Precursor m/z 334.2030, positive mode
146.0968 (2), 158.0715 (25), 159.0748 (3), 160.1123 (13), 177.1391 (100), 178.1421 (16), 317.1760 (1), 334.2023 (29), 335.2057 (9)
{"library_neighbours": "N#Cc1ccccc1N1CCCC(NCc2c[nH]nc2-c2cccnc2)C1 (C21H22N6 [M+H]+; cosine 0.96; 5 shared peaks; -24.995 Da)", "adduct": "[M+H]+", "neutral_mass": "333.1953", "formula": "C20H23N5", "fragments": "177.1391 C11H17N2+, 160.1123 C11H14N+, 158.0715 C9H8N3+", "smiles": "CN1CC(CNCc2c[nH]nc2-c2cccnc2)Cc2ccccc21", "instrument": "Bruker timsTOF Pro 2", "collision_energy": "20 eV", "ccs": "176.5"}
